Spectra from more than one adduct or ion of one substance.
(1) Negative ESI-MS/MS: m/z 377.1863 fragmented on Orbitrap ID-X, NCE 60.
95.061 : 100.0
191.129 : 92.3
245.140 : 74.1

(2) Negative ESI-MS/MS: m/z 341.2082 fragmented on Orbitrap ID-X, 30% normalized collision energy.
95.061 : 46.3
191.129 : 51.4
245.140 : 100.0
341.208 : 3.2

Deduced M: 342.2169 from 377.1863 as [M+Cl]-, 342.2155 from 341.2082 as [M-H]-.
FORMULA	C18H26N6O
FRAGMENTS	from the [M+Cl]- precursor, 245.140 C13H17N4O-; 95.061 C5H7N2-
SMILES	Cc1cc(C)n(CCC(=O)N2CCCC(c3n[nH]c(C4CC4)n3)C2)n1
NAME	1-[3-(5-CYCLOPROPYL-4H-1,2,4-TRIAZOL-3-YL)PIPERIDIN-1-YL]-3-(3,5-DIMETHYL-1H-PYRAZOL-1-YL)PROPAN-1-ONE
